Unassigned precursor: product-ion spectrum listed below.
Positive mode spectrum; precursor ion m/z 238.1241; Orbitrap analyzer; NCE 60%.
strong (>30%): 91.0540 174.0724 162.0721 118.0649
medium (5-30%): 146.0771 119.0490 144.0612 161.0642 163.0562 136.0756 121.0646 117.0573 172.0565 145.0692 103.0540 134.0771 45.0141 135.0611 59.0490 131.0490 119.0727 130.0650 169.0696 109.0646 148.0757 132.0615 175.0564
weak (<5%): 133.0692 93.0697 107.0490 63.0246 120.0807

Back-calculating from [M+H]+, 238.1241 - 1.0073 yields a neutral mass of 237.1168 Da.
Allowing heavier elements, C11H16BNO4 fits at -1.7 ppm (RDBE 5).
Here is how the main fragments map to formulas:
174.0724 C9H9BNO2+, loss of C2H8O2
162.0721 C8H9BNO2+, loss of C3H8O2
146.0771 C8H9BNO+, loss of C3H8O3
118.0649 C8H8N+, loss of C3H9BO4
91.0540 C7H7+, loss of C4H10BNO4; benzyl/tropylium
Parts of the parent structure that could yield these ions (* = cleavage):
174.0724 *COc1cccc2c1B(*)OC2CN
162.0721 *c1cccc2c1B(O)OC2CN
146.0771 *B1OC(CN)c2cccc(*)c21
Here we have Epetraborole, C11H16BNO4, whose SMILES is NCC1OB(O)c2c(OCCCO)cccc21.
